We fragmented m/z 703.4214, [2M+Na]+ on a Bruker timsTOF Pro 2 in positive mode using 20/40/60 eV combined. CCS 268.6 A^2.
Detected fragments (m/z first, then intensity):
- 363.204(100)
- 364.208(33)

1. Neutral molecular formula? C21H28N2O2
2. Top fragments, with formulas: 363.204 C21H28N2NaO2+
